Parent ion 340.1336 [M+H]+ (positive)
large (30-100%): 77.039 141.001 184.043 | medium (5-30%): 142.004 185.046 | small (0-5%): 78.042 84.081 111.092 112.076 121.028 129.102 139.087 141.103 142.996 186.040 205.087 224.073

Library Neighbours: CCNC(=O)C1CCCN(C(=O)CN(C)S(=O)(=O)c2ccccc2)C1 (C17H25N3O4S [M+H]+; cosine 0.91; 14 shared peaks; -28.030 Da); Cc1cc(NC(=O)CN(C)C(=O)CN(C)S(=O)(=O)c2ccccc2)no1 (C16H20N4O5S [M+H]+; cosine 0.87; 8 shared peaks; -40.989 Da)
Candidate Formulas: C14H19FN5O2P (+0.8 ppm), C15H21N3O4S (+3.1 ppm), C13H18FN7OS (-4.2 ppm), C8H21F3N5O4P (-5.9 ppm); 59 CHNOPSFCl formulas within 10 ppm
Formula: C15H21N3O4S
Groups: amide, sulfonamide, benzene ring, pyrrolidine
Smiles: CN(CC(=O)N1CCC(C)(C(N)=O)C1)S(=O)(=O)c1ccccc1
Instrument: Bruker timsTOF Pro 2
Collision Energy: 40 eV
Ccs: 176.1
